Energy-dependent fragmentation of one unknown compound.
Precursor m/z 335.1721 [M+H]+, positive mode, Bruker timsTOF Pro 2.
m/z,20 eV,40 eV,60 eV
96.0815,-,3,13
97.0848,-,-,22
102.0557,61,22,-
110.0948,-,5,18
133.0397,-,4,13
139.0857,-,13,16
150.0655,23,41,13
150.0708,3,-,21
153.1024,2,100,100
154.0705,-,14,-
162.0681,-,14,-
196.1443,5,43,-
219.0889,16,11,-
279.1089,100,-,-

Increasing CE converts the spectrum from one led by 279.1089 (C12H15N4O4+) to one led by 153.1024 (C8H13N2O+).
- List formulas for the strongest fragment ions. 279.1089 C12H15N4O4+; 219.0889 C10H11N4O2+; 162.0681 C8H8N3O+; 153.1024 C8H13N2O+; 150.0655 C7H8N3O+; 139.0857 C7H11N2O+; 133.0397 C7H5N2O+; 102.0557 C4H8NO2+
- Top-ranked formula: C16H22N4O4
- Top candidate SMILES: COC(=O)CN(CC(=O)Nc1ccc2[nH]c(=O)[nH]c2c1)C(C)(C)C
- Common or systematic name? methyl 2-[tert-butyl({[(2-oxo-2,3-dihydro-1H-1,3-benzodiazol-5-yl)carbamoyl]methyl})amino]acetate
